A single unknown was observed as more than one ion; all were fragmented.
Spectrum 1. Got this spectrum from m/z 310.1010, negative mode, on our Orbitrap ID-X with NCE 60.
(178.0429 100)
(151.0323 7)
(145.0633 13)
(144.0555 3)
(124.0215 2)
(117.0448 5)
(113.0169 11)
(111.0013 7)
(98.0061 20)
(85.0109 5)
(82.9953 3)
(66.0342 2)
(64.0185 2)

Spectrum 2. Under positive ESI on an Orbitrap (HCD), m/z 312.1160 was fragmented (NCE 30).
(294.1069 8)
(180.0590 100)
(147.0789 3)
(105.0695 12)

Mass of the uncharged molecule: 311.1083 from 310.1010 as [M-H]-, 311.1087 from 312.1160 as [M+H]+.
1. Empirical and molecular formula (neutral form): C17H17N3OS
2. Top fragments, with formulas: from the [M-H]- precursor, 178.0429 C8H8N3S-, 151.0323 C7H7N2S-
3. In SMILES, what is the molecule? c1c(-c2ccn[nH]2)sc(C)c1NC(=O)CCc1ccccc1
4. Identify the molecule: N-[2-METHYL-5-(1H-PYRAZOL-5-YL)THIOPHEN-3-YL]-3-PHENYLPROPANAMIDE
